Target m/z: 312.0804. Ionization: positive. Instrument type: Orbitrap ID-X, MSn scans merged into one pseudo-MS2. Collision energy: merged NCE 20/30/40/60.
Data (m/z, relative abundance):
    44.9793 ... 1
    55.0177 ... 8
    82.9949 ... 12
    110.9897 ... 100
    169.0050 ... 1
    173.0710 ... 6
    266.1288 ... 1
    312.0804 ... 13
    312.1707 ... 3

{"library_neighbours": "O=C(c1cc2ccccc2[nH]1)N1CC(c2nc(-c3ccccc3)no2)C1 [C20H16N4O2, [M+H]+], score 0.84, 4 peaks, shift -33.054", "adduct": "[M+H]+", "formula": "C16H13N3O2S", "fragments": "173.0710 C10H9N2O+, 110.9897 C5H3OS+, 82.9949 C4H3S+, 55.0177 C3H3O+", "smiles": "O=C(c1cccs1)N1CC(c2nc(-c3ccccc3)no2)C1"}
